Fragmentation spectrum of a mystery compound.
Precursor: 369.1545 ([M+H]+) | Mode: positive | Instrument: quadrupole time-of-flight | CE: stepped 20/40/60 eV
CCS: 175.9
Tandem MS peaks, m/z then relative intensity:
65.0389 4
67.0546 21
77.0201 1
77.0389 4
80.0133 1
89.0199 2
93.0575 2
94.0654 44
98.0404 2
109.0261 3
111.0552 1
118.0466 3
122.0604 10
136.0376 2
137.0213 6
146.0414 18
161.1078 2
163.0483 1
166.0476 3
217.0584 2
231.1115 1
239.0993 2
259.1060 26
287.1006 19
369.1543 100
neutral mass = 368.1460
precursor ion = C17H20F3N4O2+
fragments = 259.1060 C12H14F3N2O+, 94.0654 C6H8N+, 67.0546 C5H7+
formula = C17H19F3N4O2
rdbe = 9
groups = amide; nitrile; pyrrolidine; trifluoromethyl
smiles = CC1CC(C#N)(C(=O)N2CCC(c3nc(C4CC4)no3)(C(F)(F)F)C2)C1
